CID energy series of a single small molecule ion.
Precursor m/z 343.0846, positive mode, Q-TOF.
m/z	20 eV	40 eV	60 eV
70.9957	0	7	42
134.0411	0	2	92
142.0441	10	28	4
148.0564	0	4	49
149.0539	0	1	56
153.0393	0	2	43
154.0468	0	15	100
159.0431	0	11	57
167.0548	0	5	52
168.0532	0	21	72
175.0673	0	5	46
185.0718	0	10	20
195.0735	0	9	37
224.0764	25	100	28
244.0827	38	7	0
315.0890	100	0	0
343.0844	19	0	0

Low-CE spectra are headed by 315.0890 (C13H14F3N4S+); high-CE spectra are headed by 154.0468 (C8H6F2N+).
{"adduct": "[M+H]+", "formula": "C14H13F3N4OS", "smiles": "O=C1NCCN(Cc2csnn2)C1c1ccccc1C(F)(F)F"}
